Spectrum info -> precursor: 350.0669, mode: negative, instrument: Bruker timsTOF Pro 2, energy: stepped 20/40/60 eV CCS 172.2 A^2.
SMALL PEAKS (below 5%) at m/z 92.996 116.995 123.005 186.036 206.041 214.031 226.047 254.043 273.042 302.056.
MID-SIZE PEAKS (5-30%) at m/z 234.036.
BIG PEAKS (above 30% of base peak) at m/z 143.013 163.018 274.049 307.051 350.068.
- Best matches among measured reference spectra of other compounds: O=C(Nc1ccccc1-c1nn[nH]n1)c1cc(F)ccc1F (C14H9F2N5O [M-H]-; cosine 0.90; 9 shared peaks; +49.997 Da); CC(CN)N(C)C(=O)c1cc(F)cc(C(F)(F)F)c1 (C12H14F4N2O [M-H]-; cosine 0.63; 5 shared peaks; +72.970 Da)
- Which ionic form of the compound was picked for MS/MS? [M-H]-
- Formula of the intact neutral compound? C15H9F4N5O
- Which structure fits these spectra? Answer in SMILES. O=C(Nc1ccccc1-c1nn[nH]n1)c1cccc(C(F)(F)F)c1F
